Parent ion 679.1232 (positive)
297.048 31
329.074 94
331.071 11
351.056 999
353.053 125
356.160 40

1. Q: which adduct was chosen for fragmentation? [2M+Na]+
2. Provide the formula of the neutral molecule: C12H16N4O3S2
3. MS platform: Bruker timsTOF Pro 2
4. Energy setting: stepped 20/40/60 eV
5. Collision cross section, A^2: 237.3
